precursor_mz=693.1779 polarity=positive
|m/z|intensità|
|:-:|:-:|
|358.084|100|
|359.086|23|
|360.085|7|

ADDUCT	[2M+Na]+
NEUTRAL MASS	335.0940
FORMULA	C15H17N3O4S
INSTRUMENT	Bruker timsTOF Pro 2
COLLISION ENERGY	20/40/60 eV combined
CCS	239.3
